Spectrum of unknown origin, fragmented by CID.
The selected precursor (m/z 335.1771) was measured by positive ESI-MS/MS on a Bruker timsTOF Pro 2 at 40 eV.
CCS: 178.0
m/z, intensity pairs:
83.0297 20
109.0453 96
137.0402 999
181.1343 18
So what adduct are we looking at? [M+H]+. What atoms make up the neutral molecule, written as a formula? C18H23FN2O3. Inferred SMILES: Cc1cccc(C(=O)N2CCC(C3OCCC3C(N)=O)CC2)c1F.
